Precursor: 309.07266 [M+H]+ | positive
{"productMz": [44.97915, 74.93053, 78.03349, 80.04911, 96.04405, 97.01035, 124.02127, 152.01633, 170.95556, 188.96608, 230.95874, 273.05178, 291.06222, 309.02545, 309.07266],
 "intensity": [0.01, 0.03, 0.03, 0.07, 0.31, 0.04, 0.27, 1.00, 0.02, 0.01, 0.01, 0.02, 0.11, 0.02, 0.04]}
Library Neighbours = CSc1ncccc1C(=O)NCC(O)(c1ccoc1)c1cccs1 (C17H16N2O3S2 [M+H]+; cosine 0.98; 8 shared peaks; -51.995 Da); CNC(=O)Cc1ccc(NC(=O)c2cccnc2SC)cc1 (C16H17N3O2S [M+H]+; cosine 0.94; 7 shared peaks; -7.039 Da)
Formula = C14H16N2O2S2
Precursor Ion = C14H17N2O2S2+
Fragments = 291.06222 C14H15N2OS2+; 152.01633 C7H6NOS+; 124.02127 C6H6NS+; 97.01035 C5H5S+; 80.04911 C5H6N+
Smiles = CSc1ncccc1C(=O)NCC(C)(O)c1cccs1
Instrument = Orbitrap ID-X
Collision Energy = stepped or merged NCE 20/30/60
